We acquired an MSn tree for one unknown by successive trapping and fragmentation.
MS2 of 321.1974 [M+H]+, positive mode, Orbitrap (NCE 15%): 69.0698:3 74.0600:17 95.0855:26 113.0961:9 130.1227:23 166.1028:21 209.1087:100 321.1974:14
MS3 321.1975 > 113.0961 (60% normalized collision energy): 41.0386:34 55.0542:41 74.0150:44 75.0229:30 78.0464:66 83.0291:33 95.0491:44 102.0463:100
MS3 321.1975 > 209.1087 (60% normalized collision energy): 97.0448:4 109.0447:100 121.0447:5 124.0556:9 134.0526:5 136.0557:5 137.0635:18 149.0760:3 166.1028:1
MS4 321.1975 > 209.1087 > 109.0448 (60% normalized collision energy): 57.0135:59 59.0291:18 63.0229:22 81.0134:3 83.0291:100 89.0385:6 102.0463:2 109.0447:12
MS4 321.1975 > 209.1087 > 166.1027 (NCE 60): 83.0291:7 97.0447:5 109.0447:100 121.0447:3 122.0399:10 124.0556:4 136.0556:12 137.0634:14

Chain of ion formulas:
C18H26FN2O2+ -(C11H13FN2O)-> C7H13O+
C18H26FN2O2+ -(C7H12O)-> C11H14FN2O+ -(C4H8N2O)-> C7H6F+
C18H26FN2O2+ -(C7H12O)-> C11H14FN2O+ -(CHNO)-> C10H13FN+
What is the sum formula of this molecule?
C18H25FN2O2
Elucidated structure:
CC1(C)CC(NC(=O)NCC2(c3ccc(F)cc3)CC2)CCO1
